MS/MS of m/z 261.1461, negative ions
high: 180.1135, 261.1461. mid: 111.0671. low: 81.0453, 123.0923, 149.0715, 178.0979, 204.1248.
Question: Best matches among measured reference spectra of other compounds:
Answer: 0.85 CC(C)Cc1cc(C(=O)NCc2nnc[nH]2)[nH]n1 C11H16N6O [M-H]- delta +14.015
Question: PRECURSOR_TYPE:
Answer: [M-H]-
Question: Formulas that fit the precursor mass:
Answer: C17H20F2 (+0.3 ppm), C12H26N2S2 (-1.4 ppm), C7H18F4N6 (+1.8 ppm), C12H18N6O (-3.2 ppm), C14H21F3O (-4.1 ppm); 7 CHNOPSFCl formulas within 5 ppm
Question: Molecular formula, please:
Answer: C12H18N6O
Question: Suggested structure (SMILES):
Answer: N(C)(Cc1ncn[nH]1)C(=O)c1cnn(C(C)C)c1C
Question: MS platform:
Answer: Orbitrap ID-X
Question: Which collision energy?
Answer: 20% (normalized)
